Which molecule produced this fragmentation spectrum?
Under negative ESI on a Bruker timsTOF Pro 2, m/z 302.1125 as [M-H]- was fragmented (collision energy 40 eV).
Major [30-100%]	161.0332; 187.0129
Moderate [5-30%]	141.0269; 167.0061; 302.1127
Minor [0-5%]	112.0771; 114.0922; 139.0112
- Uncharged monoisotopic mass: 303.1195
- Can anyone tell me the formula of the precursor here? C13H15F3N3O2-
- For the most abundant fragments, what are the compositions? 187.0129 C7H2F3N2O-, 167.0061 C7HF2N2O-, 161.0332 C6H4F3N2-, 141.0269 C6H3F2N2-, 112.0771 C6H10NO-
- What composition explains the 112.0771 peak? C6H10NO-
- Give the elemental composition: C13H16F3N3O2
- Unsaturation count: 6
- Identify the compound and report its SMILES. FC(F)(F)c1ccc(NC(=O)N2CCCC(O)CC2)cn1
- What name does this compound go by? 4-hydroxy-N-[6-(trifluoromethyl)pyridin-3-yl]azepane-1-carboxamide
